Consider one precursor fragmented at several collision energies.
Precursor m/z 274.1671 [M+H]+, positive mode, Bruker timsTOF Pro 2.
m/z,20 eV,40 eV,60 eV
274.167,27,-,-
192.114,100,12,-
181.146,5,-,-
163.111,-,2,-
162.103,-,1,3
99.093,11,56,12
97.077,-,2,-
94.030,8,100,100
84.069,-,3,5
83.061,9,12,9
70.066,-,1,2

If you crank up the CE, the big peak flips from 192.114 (C10H14N3O+) to 94.030 (C5H4NO+).
{"formula": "C14H19N5O", "smiles": "CN1CCN(C(=O)c2cc[nH]c2)CC1c1nccn1C"}
